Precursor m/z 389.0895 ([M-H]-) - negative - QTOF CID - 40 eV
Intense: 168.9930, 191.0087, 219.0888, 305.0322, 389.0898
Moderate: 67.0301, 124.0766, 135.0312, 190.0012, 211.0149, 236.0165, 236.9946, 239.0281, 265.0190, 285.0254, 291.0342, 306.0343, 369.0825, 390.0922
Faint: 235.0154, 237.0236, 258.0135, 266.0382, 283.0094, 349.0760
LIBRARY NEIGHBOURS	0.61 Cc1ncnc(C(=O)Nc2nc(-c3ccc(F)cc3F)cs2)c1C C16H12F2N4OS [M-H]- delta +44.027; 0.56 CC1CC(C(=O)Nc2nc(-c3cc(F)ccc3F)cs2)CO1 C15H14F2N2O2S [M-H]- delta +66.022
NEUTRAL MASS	390.0962
FORMULA	C18H16F2N4O2S
FRAGMENTS	305.0322 C13H7F2N4OS-; 211.0149 C9H5F2N2S-; 191.0087 C9H4FN2S-
GROUPS	amide, benzene ring, pyrazole, thiazole, aryl fluoride
SMILES	O=C(Nc1nc(-c2c(F)cccc2F)cs1)c1ccn(C2CCOCC2)n1
